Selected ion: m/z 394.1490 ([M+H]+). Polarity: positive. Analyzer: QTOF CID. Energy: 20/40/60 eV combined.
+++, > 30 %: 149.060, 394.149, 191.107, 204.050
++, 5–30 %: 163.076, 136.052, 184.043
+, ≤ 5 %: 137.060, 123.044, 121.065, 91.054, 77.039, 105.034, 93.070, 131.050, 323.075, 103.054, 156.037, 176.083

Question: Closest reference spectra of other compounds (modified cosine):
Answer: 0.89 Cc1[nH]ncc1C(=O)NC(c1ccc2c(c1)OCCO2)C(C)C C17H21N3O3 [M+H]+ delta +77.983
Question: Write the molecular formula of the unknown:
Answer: C18H18F3N5O2
Question: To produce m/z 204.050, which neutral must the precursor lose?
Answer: C12H14O2
Question: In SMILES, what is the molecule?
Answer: CC(C)C(Nc1ccc2nnc(C(F)(F)F)n2n1)c1ccc2c(c1)OCCO2
